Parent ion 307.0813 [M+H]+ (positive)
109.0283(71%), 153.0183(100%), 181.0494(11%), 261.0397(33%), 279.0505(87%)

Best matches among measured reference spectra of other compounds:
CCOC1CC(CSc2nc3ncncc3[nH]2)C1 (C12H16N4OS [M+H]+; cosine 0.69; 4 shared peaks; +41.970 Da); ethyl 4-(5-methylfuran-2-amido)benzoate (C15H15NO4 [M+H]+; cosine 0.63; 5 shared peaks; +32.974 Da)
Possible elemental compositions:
C15H14O7 (+0.2 ppm), C11H11ClN8O (-1.3 ppm), C12H15FO8 (-3.5 ppm), C8H11F5N4O3 (-3.6 ppm), C10H14F4O6 (+4.5 ppm); 34 CHNOPSFCl formulas within 5 ppm
Neutral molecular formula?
C15H14O7
Q: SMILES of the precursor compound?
CCOC(=O)c1ccc(CC(=O)c2ccc(O)c(O)c2O)o1
Common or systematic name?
Ethyl 5-)2-oxo-2-(2,3,4-trihydroxyphenyl)ethyl(furan-2-carboxylate
Instrument:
Orbitrap ID-X
Collision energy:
15% (normalized)
